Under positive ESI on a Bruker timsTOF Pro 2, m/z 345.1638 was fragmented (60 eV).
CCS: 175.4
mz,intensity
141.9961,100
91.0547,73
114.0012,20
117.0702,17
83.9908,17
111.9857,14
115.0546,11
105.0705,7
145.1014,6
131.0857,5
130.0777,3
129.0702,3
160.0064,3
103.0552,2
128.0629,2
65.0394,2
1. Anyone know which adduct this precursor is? [M+H]+
2. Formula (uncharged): C19H24N2O2S
3. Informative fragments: 91.0547 = benzyl/tropylium
4. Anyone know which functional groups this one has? amide; alcohol; benzene ring; pyrrolidine; thiazole
5. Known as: {4-[2-ethyl-2-(2-phenylethyl)pyrrolidine-1-carbonyl]-1,3-thiazol-2-yl}methanol
6. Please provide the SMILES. O=C(c1csc(CO)n1)N1CCCC1(CC)CCc1ccccc1
